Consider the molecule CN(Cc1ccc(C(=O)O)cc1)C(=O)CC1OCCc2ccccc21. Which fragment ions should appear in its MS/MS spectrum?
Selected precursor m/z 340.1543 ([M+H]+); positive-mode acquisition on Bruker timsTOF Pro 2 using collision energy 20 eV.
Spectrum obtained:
105.070  0.02 "C8H9+"
133.065  1.00 "C9H9O+"
135.044  0.07 "C8H7O2+"
148.076  0.03 "C9H10NO+"
166.087  0.21 "C9H12NO2+"
267.103  0.03
340.155  0.52 "C20H22NO4+"
